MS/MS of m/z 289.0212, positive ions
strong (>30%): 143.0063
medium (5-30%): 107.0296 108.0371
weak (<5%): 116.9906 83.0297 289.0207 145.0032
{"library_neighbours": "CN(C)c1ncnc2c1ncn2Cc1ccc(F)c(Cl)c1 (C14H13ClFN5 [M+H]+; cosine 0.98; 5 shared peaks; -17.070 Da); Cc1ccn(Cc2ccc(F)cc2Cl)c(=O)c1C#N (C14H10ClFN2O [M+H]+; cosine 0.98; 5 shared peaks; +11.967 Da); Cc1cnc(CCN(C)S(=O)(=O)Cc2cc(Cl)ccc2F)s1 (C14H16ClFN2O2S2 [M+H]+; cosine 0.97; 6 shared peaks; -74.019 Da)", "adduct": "[M+H]+", "candidate_formulas": "C11H10ClFN2O2S (+1.3 ppm), C14H3F3N2O2 (-2.6 ppm), C16H7ClF2O (-4.9 ppm), C11H13ClN2OS2 (-6.5 ppm); 61 CHNOPSFCl formulas within 10 ppm", "formula": "C11H10ClFN2O2S", "smiles": "CS(=O)(=O)c1nccn1Cc1ccc(F)c(Cl)c1", "name": "1-[(3-chloro-4-fluorophenyl)methyl]-2-methanesulfonyl-1H-imidazole", "instrument": "Bruker timsTOF Pro 2", "collision_energy": "stepped 20/40/60 eV", "ccs": "160.2"}
